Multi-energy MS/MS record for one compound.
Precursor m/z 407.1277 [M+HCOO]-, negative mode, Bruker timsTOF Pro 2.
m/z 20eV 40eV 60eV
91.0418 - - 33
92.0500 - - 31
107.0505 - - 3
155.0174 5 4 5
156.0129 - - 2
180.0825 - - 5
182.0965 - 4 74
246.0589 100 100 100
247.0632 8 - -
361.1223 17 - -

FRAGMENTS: 361.1223 C18H21N2O4S-, 246.0589 C13H12NO2S-, 92.0500 C6H6N-
FORMULA: C18H22N2O4S
SMILES: Cc1ccc(S(=O)(=O)N(CCC(=O)NCCO)c2ccccc2)cc1
NAME: N-(2-hydroxyethyl)-3-(N-phenyl-4-methylbenzenesulfonamido)propanamide
